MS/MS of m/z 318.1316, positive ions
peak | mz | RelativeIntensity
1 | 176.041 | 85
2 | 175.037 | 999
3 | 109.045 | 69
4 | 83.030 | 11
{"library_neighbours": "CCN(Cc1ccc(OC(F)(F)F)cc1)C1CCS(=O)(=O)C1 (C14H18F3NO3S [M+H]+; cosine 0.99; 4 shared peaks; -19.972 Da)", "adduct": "[M+H]+", "formula": "C15H18F3NO3", "precursor_ion": "C15H19F3NO3+", "fragments": "175.037 C8H6F3O+", "smiles": "CN(Cc1ccc(OC(F)(F)F)cc1)C(=O)C1CCOCC1", "instrument": "Bruker timsTOF Pro 2", "collision_energy": "40 eV", "ccs": "170.2"}
